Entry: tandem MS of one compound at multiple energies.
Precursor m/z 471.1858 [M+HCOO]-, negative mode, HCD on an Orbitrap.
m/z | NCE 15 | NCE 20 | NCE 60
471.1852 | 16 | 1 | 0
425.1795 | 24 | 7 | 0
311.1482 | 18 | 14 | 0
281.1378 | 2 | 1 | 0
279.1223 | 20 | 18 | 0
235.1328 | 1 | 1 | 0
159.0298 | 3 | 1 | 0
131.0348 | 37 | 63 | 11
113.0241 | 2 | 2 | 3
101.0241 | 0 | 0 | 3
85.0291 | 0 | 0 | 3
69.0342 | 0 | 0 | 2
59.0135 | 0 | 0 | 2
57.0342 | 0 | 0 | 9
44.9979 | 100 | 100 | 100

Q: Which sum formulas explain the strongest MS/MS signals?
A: 425.1795 C21H29O9-, 311.1482 C16H23O6-, 279.1223 C15H19O5-, 131.0348 C5H7O4-, 44.9979 CHO2-
Q: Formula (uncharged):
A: C21H30O9
Q: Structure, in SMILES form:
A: C1(O)CCC(C=O)C2C(O)C(C(=C)C(=O)OC)C(OC(=O)C(=C)C(O)CO)CC12C
